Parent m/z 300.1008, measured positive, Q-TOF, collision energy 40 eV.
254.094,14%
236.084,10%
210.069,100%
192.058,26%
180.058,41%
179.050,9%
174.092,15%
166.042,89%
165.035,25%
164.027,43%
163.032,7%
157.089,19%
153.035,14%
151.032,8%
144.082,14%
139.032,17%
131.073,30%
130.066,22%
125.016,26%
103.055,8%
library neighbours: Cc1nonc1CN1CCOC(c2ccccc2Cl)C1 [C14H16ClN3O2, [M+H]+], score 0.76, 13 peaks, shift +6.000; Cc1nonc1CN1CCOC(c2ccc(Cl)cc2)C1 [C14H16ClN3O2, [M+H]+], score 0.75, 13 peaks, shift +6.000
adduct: [M+H]+
formula: C14H18ClNO4
precursor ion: C14H19ClNO4+
name: 3-[2-(3-chlorophenyl)morpholin-4-yl]-2-hydroxy-2-methylpropanoic acid
smiles: CC(O)(CN1CCOC(c2cccc(Cl)c2)C1)C(=O)O
